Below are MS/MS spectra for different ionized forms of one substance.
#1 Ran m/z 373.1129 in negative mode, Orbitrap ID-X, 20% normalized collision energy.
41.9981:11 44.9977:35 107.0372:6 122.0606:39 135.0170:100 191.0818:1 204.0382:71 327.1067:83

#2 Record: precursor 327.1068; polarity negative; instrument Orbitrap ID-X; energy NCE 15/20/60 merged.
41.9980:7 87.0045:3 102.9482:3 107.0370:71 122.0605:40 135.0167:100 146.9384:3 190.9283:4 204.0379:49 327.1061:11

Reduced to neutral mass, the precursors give 328.1147 from 373.1129 as [M+HCOO]-, 328.1141 from 327.1068 as [M-H]-.
FORMULA	C14H15F3N4O2
FRAGMENTS	from the [M+HCOO]- precursor, 327.1067 C14H14F3N4O2-; 135.0170 C4H2F3N2-; 122.0606 C7H8NO-; 41.9981 CNO-
SMILES	COc1cccc(NC(=O)NCCn2ccc(C(F)(F)F)n2)c1
